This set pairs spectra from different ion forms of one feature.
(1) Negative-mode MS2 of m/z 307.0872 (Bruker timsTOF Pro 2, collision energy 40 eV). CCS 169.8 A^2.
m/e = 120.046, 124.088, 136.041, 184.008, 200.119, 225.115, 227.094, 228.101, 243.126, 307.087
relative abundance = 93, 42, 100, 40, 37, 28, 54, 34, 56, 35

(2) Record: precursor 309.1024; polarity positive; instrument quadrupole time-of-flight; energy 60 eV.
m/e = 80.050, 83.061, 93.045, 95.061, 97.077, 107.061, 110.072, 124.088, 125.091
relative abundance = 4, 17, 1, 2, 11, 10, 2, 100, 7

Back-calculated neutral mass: 308.0945 from 307.0872 as [M-H]-; 308.0951 from 309.1024 as [M+H]+.
Elemental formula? C13H16N4O3S
Give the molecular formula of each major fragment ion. from the [M+H]+ precursor, 124.088 C6H10N3+; 107.061 C6H7N2+; 97.077 C5H9N2+; 80.050 C5H6N+
2D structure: Cc1nn(C)c(NS(=O)(=O)c2ccc(C(N)=O)cc2)c1C
So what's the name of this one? 4-[(1,3,4-trimethyl-1H-pyrazol-5-yl)sulfamoyl]benzamide
